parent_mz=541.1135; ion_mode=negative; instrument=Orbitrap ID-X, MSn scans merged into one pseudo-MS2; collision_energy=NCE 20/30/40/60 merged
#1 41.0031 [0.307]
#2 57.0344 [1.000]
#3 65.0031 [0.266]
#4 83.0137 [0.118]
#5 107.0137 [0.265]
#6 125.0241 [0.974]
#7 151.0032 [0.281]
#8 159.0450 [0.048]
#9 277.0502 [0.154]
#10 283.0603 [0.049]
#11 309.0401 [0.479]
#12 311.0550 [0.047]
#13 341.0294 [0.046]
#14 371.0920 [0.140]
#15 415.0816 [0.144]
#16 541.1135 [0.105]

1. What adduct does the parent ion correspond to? [M-H]-
2. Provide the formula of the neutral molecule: C30H22O10
3. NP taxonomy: Shikimates and Phenylpropanoids; Flavonoids; Flavanones
4. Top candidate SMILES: O=C1c2c(O)cc(O)cc2OC(c2ccc(O)cc2)C1C1C(=O)c2c(O)cc(O)cc2OC1c1ccc(O)cc1
